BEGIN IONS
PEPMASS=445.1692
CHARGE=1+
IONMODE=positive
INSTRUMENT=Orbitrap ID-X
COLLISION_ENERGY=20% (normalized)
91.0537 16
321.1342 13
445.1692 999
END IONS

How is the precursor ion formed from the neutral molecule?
[M+H]+
Calculate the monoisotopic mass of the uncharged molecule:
444.1620
Possible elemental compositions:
C25H24N4O2S (-0.2 ppm), C17H20N10O5 (+0.2 ppm), C22H23ClF2N6 (-4.9 ppm); 113 CHNOPSFCl formulas within 5 ppm
Molecular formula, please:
C25H24N4O2S
Identify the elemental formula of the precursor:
C25H25N4O2S+
Total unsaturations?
16
Which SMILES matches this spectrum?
CCC(NC(=O)c1ccc2c(c1)nc1n2CCN(Cc2ccccc2)C1=O)c1cccs1
